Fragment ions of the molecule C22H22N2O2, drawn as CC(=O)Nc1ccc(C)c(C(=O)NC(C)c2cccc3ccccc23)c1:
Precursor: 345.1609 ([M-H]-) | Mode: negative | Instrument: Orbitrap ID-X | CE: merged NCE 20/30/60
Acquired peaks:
strong (>30%): 345.1590 [C22H21N2O2-] 148.0763 [C9H10NO-]
medium (5-30%): 303.1489 [C20H19N2O-] 106.0657 [C7H8N-]
weak (<5%): 196.0763 [C13H10NO-] 41.9980 [CNO-] 330.1371 [C21H18N2O2-]
